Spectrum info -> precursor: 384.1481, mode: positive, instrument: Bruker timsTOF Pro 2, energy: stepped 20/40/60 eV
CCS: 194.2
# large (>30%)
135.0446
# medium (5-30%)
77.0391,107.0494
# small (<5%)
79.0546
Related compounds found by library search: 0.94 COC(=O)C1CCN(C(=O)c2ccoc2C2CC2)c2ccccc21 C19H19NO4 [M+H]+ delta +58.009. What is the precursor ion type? [M+H]+. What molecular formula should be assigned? C18H25NO6S. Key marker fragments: 77.0391 = phenyl. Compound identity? [(1,1-dioxo-1lambda6-thiolan-3-yl)(2-methylpropyl)carbamoyl]methyl 2-hydroxy-5-methylbenzoate. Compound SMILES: Cc1ccc(O)c(C(=O)OCC(=O)N(CC(C)C)C2CCS(=O)(=O)C2)c1.
